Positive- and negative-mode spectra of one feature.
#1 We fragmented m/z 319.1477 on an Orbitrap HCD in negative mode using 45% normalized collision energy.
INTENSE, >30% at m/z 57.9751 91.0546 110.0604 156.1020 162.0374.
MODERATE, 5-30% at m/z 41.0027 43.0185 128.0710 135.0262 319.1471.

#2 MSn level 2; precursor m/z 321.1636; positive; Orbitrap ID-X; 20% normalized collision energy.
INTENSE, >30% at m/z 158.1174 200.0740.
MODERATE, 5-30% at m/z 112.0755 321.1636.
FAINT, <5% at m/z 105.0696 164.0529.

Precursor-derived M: 320.1550 from 319.1477 as [M-H]-, 320.1563 from 321.1636 as [M+H]+.
- Chemical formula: C17H24N2O2S
- Which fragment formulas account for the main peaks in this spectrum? from the [M+H]+ precursor, 200.0740 C9H14NO2S+, 158.1174 C8H16NO2+, 112.0755 C6H10NO+
- Structure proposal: CCOC(=O)C1CCN(C(=S)NCCc2ccccc2)CC1
